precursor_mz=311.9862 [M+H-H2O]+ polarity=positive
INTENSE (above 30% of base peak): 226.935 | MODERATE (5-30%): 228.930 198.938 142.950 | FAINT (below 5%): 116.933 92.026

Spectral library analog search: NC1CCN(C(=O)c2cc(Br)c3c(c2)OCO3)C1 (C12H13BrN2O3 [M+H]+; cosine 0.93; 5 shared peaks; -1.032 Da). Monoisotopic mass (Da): 328.9899. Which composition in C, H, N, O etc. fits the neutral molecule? C12H12BrNO5. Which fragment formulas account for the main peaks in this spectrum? 226.935 C8H4BrO3+, 198.938 C7H4BrO2+, 142.950 C5H4Br+. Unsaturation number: 7. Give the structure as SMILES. CC(C(=O)O)N(C)C(=O)c1cc(Br)c2c(c1)OCO2. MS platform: Bruker timsTOF Pro 2. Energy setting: stepped 20/40/60 eV. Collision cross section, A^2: 156.9.
